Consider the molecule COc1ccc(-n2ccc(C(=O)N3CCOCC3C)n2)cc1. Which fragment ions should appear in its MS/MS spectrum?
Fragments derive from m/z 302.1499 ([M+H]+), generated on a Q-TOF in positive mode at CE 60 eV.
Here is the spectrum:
m/z	Abund (%)
158.048	90
157.041	16
142.053	66
141.046	15
130.053	100
129.046	42
114.034	13
103.042	22
